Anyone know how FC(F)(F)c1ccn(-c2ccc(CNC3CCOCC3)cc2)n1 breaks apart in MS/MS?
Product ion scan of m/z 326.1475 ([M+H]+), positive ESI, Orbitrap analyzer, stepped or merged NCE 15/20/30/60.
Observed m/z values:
Big peaks (over 30%): 225.0637 [C11H8F3N2+] | Mid-size peaks (5 to 30%): 128.0620, 177.0513, 182.0339, 326.1478 [C16H19F3N3O+] | Small peaks (up to 5%): 103.0541 [C8H7+], 130.0651 [C9H8N+], 155.0604 [C10H7N2+], 178.0465 [C10H6F2N+], 205.0576 [C11H7F2N2+]
